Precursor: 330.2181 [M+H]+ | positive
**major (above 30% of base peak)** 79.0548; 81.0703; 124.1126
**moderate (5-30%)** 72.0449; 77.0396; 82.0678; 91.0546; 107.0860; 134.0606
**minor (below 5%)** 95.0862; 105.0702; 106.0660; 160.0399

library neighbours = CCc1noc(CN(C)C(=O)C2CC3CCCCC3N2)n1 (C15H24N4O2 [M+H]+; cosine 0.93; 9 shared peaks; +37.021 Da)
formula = C19H27N3O2
fragments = 134.0606 C8H8NO+; 124.1126 C8H14N+; 107.0860 C8H11+; 91.0546 C7H7+; 81.0703 C6H9+; 79.0548 C6H7+; 77.0396 C6H5+; 72.0449 C3H6NO+
smiles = Cc1cc(NC(=O)C2CC3CCCCC3N2)ccc1C(=O)N(C)C
instrument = Bruker timsTOF Pro 2
collision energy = 60 eV
ccs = 189.4
